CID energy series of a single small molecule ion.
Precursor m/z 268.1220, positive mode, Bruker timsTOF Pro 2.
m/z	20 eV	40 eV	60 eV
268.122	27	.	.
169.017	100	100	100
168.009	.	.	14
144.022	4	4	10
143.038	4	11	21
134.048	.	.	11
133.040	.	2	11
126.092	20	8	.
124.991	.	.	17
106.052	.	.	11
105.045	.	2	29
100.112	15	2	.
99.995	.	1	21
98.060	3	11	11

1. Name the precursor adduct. [M+H]+
2. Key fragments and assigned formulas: 169.017 C7H6ClN2O+, 168.009 C7H5ClN2O+, 143.038 C6H8ClN2+, 133.040 C7H5N2O+, 126.092 C7H12NO+, 124.991 C5H2ClN2+, 105.045 C6H5N2+, 100.112 C6H14N+
3. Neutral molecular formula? C13H18ClN3O
4. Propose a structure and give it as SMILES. Cc1nccc(NC(=O)N(CC)CC(=C)C)c1Cl
